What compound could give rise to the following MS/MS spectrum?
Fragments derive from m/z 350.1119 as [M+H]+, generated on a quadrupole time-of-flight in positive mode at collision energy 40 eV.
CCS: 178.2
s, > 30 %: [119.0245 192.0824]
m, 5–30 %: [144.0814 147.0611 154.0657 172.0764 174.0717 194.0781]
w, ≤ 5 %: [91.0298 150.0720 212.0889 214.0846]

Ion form [M+H]+; neutral M computed as 350.1119 - 1.0073 = 349.1046.
formula_candidates=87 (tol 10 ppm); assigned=C17H14F3N3O2; error=+2.3 ppm; rdbe=11
Peak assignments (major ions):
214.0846 C11H11F3N+, loss of C6H4N2O2
194.0781 C11H10F2N+, loss of C6H5FN2O2
192.0824 C11H11FNO+, loss of C6H4F2N2O
119.0245 C6H3N2O+, loss of C11H12F3NO
Proposed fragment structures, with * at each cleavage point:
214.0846 *C1CC(c2ccccc2C(F)(F)F)N(*)C1
119.0245 *C(=O)c1c[nH]c(C#N)c1
These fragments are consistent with 4-{4-hydroxy-2-[2-(trifluoromethyl)phenyl]pyrrolidine-1-carbonyl}-1H-pyrrole-2-carbonitrile, C17H14F3N3O2 (N#Cc1cc(C(=O)N2CC(O)CC2c2ccccc2C(F)(F)F)c[nH]1).
